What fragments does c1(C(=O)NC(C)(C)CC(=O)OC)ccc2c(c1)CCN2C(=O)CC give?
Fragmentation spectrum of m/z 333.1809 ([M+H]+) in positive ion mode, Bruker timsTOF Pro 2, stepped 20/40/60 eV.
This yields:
[146.061,1000] [C9H8NO+]
[202.087,954] [C12H12NO2+]
[118.066,276] [C8H8N+]
[117.058,43] [C8H7N+]
[91.055,34] [C7H7+]
